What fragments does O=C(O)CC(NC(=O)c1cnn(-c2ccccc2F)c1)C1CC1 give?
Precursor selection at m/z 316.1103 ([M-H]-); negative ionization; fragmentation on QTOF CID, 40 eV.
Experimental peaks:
m/z	Int.	Annotation
110.041	21
114.034	5
134.041	100
135.036	11
141.046	94	C9H5N2-
161.052	30	C9H6FN2-
177.047	82
Ion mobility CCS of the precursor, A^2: 184.7
